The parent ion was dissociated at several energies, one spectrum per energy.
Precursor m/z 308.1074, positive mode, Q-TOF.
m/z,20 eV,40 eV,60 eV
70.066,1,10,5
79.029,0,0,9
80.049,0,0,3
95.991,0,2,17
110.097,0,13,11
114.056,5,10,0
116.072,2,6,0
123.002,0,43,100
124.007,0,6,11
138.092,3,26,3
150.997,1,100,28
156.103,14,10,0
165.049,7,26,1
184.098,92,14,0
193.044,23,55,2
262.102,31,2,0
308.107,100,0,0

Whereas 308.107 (C14H18N3O3S+) is the most intense fragment under gentle conditions, 123.002 (C5H3N2S+) prevails under harsh ones.
Adduct: [M+H]+
Fragments: 262.102 C13H16N3OS+; 193.044 C9H9N2OS+; 165.049 C8H9N2S+; 156.103 C8H14NO2+; 150.997 C6H3N2OS+; 138.092 C8H12NO+; 123.002 C5H3N2S+; 110.097 C7H12N+
Formula: C14H17N3O3S
Name: (2R)-1-{3-[3-(thiophen-2-yl)-1,2,4-oxadiazol-5-yl]propyl}pyrrolidine-2-carboxylic acid
Smiles: O=C(O)C1CCCN1CCCc1nc(-c2cccs2)no1
